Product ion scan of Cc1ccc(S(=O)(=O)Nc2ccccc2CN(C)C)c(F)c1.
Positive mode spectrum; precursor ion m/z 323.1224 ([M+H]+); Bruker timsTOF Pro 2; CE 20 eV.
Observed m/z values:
strong (>30%): 214.1031 323.1228 [C16H20FN2O2S+]
medium (5-30%): 150.1156 [C9H14N2+] 194.0967 199.0794 278.0645 [C14H13FNO2S+]
weak (<5%): 135.0921 [C8H11N2+]
